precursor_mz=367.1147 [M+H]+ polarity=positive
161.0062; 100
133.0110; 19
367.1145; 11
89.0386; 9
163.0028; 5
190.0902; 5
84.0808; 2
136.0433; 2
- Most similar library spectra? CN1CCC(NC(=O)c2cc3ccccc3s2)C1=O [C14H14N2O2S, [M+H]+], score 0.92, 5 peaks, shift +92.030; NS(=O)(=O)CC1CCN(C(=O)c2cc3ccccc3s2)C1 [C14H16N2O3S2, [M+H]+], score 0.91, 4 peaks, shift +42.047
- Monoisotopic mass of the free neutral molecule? 366.1072
- Molecular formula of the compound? C17H22N2O3S2
- State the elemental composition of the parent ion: C17H23N2O3S2+
- Neutral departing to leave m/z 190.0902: C9H7NOS
- Structure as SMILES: CCCS(=O)(=O)N1CCC(NC(=O)c2cc3ccccc3s2)CC1
- Instrument: Bruker timsTOF Pro 2
- Which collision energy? stepped 20/40/60 eV
- CCS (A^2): 183.9
